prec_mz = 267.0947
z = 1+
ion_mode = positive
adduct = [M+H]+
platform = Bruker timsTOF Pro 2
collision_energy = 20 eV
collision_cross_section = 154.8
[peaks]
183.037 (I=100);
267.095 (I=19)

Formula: C13H12F2N2O2
Name: 6,7-difluoro-3-[(1-hydroxycyclobutyl)methyl]-3,4-dihydroquinazolin-4-one
Smiles: Fc1cc2ncn(CC3(O)CCC3)c(=O)c2cc1F
